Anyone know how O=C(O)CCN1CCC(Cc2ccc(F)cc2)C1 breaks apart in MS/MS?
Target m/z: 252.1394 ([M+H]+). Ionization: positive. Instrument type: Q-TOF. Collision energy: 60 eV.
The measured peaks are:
- >30%: 109.045 [C7H6F+]
- 5-30%: 83.030 / 128.063 [C10H8+] / 129.070 [C10H9+] / 133.046 [C9H6F+] / 134.053 [C9H7F+] / 149.077 [C10H10F+]
- <5%: 82.066 [C5H8N+] / 115.055 / 127.055 [C10H7+] / 147.061 [C10H8F+]
